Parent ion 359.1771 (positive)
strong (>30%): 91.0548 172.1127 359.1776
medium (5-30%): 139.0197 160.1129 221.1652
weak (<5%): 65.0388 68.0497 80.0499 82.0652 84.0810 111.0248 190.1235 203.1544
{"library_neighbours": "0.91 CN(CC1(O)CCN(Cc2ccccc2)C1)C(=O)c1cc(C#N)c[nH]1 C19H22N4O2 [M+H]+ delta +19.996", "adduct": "[M+H]+", "neutral_mass": "358.1693", "formula": "C20H23FN2O3", "fragments": "221.1652 C13H21N2O+; 139.0197 C7H4FO2+", "name": "N-[(1-benzyl-3-hydroxypyrrolidin-3-yl)methyl]-5-fluoro-2-hydroxy-N-methylbenzamide", "smiles": "CN(CC1(O)CCN(Cc2ccccc2)C1)C(=O)c1cc(F)ccc1O", "instrument": "Bruker timsTOF Pro 2", "collision_energy": "20/40/60 eV combined", "ccs": "180.6"}
